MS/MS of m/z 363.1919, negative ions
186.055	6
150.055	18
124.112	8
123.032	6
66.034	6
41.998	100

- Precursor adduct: [M-H]-
- What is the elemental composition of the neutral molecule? C19H28N2O5
- Structure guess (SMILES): N(CCCC(=O)NC(CC(C)C)C(=O)OC)C(=O)c1ccc(OC)cc1
- Instrument: Orbitrap ID-X
- Which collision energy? 60% (normalized)
